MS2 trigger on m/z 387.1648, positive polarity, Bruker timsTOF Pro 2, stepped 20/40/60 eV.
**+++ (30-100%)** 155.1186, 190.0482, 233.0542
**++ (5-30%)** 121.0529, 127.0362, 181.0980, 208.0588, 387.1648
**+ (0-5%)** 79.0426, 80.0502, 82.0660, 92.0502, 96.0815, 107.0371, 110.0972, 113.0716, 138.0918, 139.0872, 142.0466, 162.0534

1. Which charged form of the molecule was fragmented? [M+H]+
2. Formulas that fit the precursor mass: C17H21F3N4O3 (+2.5 ppm), C12H22ClF3N8O (+4.7 ppm), C12H22N10O3S (-5.7 ppm), C22H26O4S (+6.1 ppm), C10H18F4N10O2 (+6.5 ppm); 107 CHNOPSFCl formulas within 10 ppm
3. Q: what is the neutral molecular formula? C17H21F3N4O3
4. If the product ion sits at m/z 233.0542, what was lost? C8H14N2O
5. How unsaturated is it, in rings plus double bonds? 8
6. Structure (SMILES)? O=C1CC2(CCN(C(=O)NCc3cccc(OCC(F)(F)F)n3)CC2)CN1
7. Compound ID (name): 3-oxo-N-{[6-(2,2,2-trifluoroethoxy)pyridin-2-yl]methyl}-2,8-diazaspiro[4.5]decane-8-carboxamide
